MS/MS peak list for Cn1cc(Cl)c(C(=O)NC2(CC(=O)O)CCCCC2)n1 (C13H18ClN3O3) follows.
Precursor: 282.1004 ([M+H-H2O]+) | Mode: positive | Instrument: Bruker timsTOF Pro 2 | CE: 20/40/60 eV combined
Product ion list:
mz: [143.0015,123.0811,160.0280,95.0860,240.0906,282.1013,79.0543]
int: [100,94,52,15,15,6,5]
annotation: ["C5H4ClN2O+","C8H11O+","C5H7ClN3O+","C7H11+","C11H15ClN3O+","C13H17ClN3O2+","C6H7+"]
CCS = 162.0
